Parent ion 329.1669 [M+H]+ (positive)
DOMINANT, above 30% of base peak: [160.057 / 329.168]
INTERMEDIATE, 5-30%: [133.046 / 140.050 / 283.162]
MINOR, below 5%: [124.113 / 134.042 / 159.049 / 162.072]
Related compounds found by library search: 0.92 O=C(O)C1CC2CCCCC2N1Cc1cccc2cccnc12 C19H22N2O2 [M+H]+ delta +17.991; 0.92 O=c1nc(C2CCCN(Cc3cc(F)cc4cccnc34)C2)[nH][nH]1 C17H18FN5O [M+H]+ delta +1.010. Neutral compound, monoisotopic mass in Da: 328.1587. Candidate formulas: C19H21FN2O2 (+2.8 ppm), C11H25FN4O4S (+4.8 ppm), C14H27F2O4P (-5.7 ppm); 43 CHNOPSFCl formulas within 10 ppm. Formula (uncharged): C19H21FN2O2. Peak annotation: 283.162 C18H20FN2+; 160.057 C10H7FN+; 159.049 C10H6FN+. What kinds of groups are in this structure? carboxylic acid, tertiary amine, benzene ring, pyridine, pyrrolidine, aryl fluoride. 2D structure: O=C(O)C1CC2CCCCC2N1Cc1cc(F)cc2cccnc12. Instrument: Bruker timsTOF Pro 2. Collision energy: 20/40/60 eV combined. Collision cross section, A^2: 169.8.
